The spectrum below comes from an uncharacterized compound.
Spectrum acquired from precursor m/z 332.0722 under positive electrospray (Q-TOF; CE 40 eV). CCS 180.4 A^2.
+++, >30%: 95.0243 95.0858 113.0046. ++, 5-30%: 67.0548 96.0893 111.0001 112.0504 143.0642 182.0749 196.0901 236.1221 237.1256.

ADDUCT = [M+H]+
NEUTRAL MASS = 331.0645
PRECURSOR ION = C14H19ClNO4S+
FRAGMENTS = 113.0046 C5H5OS+; 112.0504 C6H8O2+; 111.0001 C6H4Cl+; 95.0858 C7H11+; 67.0548 C5H7+
FORMULA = C14H18ClNO4S
RDBE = 6
GROUPS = carboxylic acid; sulfonamide; benzene ring; aryl chloride
SMILES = C1(CNS(=O)(=O)c2ccc(Cl)cc2)CCC(C(=O)O)CC1
